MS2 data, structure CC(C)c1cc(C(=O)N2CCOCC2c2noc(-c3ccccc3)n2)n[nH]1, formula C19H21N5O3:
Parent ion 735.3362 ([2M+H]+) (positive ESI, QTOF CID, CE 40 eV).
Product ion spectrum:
Peak: 368.1734, Intensity: 98.2
Peak: 247.1203, Intensity: 5.3
Peak: 222.1245, Intensity: 100.0
Peak: 137.0715, Intensity: 16.9
